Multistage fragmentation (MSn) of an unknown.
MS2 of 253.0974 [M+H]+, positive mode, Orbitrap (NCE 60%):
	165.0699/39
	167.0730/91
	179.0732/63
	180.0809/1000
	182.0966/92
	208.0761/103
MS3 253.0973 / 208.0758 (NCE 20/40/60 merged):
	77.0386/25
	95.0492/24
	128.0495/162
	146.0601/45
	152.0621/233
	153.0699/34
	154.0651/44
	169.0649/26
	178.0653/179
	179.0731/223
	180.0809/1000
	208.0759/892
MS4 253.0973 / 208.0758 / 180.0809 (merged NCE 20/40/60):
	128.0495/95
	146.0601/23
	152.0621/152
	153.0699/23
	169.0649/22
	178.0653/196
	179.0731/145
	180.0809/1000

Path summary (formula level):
C15H13N2O2+, minus CH3NO gives C14H10NO+, minus CO gives C13H10N+
formula	C15H12N2O2
smiles	NC(=O)N1c2ccccc2CC(=O)c2ccccc21
name	Oxcarbazepine
